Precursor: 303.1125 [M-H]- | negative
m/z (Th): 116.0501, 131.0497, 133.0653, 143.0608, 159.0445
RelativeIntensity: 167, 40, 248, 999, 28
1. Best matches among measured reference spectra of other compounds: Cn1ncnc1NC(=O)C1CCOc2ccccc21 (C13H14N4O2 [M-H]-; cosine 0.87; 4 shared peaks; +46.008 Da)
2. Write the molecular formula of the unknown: C19H16N2O2
3. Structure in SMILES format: O=C(Nc1cnc2ccccc2c1)C1CCOc2ccccc21
4. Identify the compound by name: N-(quinolin-3-yl)-3,4-dihydro-2H-1-benzopyran-4-carboxamide
5. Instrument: Orbitrap ID-X
6. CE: 60% (normalized)
